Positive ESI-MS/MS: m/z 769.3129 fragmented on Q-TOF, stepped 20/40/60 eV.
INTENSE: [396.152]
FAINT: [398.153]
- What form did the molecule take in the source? [2M+Na]+
- Monoisotopic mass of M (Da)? 373.1624
- Give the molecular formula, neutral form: C20H24FN3OS
- Precursor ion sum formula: C40H48F2N6NaO2S2+
